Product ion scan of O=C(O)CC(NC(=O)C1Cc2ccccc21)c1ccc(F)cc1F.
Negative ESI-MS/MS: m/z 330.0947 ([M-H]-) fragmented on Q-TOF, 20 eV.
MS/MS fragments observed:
137.041 85.8;
146.061 100.0;
267.082 2.3;
310.087 6.6;
330.094 18.7
